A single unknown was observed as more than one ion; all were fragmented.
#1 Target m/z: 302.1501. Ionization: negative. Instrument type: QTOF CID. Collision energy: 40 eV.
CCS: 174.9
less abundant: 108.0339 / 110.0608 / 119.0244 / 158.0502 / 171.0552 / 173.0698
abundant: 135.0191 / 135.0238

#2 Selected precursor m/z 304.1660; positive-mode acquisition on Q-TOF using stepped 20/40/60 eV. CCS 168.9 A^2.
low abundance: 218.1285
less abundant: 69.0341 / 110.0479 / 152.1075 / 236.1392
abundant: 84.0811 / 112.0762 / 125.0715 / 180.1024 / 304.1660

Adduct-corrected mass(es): 303.1574 from 302.1501 as [M-H]-, 303.1587 from 304.1660 as [M+H]+.
Question: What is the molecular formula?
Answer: C16H21N3O3
Question: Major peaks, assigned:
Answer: from the [M+H]+ precursor, 180.1024 C10H14NO2+; 152.1075 C9H14NO+; 125.0715 C6H9N2O+; 112.0762 C6H10NO+; 84.0811 C5H10N+
Question: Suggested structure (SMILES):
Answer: c1(NC(=O)C2CCCN(C(=O)C3CC3)C2)cnccc1OC
Question: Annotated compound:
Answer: 1-cyclopropanecarbonyl-N-(4-methoxypyridin-3-yl)piperidine-3-carboxamide
